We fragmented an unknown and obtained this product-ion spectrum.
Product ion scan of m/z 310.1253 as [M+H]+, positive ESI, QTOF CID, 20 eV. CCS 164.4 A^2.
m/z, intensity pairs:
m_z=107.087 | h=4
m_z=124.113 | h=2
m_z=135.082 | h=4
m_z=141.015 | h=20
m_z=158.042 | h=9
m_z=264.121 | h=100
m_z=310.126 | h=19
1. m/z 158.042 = C7H6F2NO+
2. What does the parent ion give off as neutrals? CH2O2 (formic acid (or H2O + CO)) to 264.121
3. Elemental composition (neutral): C16H17F2NO3
4. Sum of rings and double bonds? 8
5. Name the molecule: 1-(2,3-difluorobenzoyl)-octahydro-1H-indole-2-carboxylic acid
6. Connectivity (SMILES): O=C(O)C1CC2CCCCC2N1C(=O)c1cccc(F)c1F
